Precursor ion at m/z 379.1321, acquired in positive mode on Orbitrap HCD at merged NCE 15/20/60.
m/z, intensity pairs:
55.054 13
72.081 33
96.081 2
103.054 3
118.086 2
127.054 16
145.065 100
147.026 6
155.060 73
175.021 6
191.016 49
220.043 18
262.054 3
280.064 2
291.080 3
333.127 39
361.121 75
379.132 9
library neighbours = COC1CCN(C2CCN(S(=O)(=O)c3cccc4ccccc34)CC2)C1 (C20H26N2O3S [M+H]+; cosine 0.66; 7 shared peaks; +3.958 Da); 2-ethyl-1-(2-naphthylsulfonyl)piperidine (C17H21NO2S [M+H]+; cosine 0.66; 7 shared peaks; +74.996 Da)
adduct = [M+H]+
candidate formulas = C18H22N2O5S (-0.3 ppm), C17H24ClFO6 (+0.7 ppm), C17H25F2O3PS (+4.8 ppm); 69 CHNOPSFCl formulas within 5 ppm
formula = C18H22N2O5S
fragments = 361.121 C18H21N2O4S+; 333.127 C17H21N2O3S+; 220.043 C11H10NO2S+; 191.016 C10H7O2S+; 72.081 C4H10N+
smiles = CC(C)(CNC(=O)CCNS(=O)(=O)c1ccc2ccccc2c1)C(=O)O
